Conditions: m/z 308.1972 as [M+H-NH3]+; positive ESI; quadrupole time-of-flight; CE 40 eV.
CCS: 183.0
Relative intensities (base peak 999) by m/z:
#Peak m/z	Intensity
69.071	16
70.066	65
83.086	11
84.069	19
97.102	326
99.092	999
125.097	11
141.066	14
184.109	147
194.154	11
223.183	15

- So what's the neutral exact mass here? 324.2161
- formula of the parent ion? C16H26N3O3+
- Calculated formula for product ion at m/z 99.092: C5H11N2+
- Which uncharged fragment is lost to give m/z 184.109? C8H12O
- Formula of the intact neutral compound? C16H28N4O3
- Structural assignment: NC(=O)NC(=O)CCN1CCN(C(=O)CC2CCCCC2)CC1
- Library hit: {3-[4-(2-cyclohexylacetyl)piperazin-1-yl]propanoyl}urea
